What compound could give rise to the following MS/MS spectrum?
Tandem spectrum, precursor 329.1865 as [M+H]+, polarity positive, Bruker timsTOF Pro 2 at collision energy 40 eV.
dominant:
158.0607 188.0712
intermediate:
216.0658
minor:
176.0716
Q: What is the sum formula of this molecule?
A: C19H24N2O3
Q: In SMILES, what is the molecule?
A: C(=O)(Cn1ccc2ccc(OC)cc2c1=O)NC1CCCCCC1
